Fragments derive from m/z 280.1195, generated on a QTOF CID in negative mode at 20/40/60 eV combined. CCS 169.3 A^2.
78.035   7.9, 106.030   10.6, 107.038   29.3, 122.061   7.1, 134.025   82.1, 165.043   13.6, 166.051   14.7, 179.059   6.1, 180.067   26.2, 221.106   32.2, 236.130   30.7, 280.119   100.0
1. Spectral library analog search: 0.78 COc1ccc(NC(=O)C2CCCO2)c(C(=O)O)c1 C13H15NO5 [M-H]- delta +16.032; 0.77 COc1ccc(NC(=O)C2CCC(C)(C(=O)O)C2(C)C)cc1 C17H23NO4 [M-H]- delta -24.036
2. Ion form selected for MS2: [M-H]-
3. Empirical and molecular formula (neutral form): C14H19NO5
4. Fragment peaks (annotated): 236.130 C13H18NO3-; 221.106 C12H15NO3-; 180.067 C9H10NO3-; 166.051 C8H8NO3-; 165.043 C8H7NO3-; 134.025 C7H4NO2-; 107.038 C6H5NO-; 106.030 C6H4NO-
5. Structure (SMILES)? COc1ccc(NC(=O)COC(C)(C)C)c(C(=O)O)c1
6. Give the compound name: 2-[2-(tert-butoxy)acetamido]-5-methoxybenzoic acid
